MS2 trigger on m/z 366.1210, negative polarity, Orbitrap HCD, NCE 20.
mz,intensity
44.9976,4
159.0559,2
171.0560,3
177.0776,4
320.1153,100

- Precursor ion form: [M+HCOO]-
- Neutral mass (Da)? 321.1226
- Suggest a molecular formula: C17H15N5O2
- What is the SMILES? Cn1cccc1-c1noc(CNC(=O)c2ccc3[nH]ccc3c2)n1
